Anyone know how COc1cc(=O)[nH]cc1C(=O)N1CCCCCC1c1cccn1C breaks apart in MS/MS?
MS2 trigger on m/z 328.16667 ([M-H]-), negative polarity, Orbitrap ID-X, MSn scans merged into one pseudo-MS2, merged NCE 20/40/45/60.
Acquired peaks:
(41.00314,4) C2HO-
(64.01921,7) C4H2N-
(65.99841,33)
(81.02195,49) C4H3NO-
(82.00602,7)
(109.01687,33) C5H3NO2-
(124.04025,27) C6H6NO2-
(136.00402,21) C6H2NO3-
(136.04045,5) C7H6NO2-
(137.01141,28) C6H3NO3-
(328.16663,100) C18H22N3O3-
